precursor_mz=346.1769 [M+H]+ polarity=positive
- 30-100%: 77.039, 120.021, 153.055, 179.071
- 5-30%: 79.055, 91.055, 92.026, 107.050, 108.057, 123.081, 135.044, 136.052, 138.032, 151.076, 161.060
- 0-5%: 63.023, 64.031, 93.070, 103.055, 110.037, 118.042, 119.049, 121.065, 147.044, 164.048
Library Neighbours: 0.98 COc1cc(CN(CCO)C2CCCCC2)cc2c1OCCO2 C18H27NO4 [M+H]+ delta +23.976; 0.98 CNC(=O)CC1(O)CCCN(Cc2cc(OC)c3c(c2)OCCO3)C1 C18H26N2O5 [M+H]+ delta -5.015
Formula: C18H23N3O4
Fragments: 179.071 C10H11O3+, 161.060 C10H9O2+, 153.055 C8H9O3+, 151.076 C9H11O2+, 92.026 C4H2N3+, 91.055 C7H7+, 79.055 C6H7+, 77.039 C6H5+
Smiles: COc1cc(CN2CC(OC)CC2c2ncc[nH]2)cc2c1OCCO2
Instrument: Bruker timsTOF Pro 2
Collision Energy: 60 eV
Ccs: 181.6
